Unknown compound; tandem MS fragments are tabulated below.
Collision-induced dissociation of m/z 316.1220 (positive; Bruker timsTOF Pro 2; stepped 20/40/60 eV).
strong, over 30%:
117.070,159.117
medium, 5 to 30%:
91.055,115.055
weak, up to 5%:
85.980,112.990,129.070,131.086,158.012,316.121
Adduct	[M+H]+
Formula	C17H18ClN3O
Smiles	CC(NC(=O)c1ncncc1Cl)C1CCCc2ccccc21
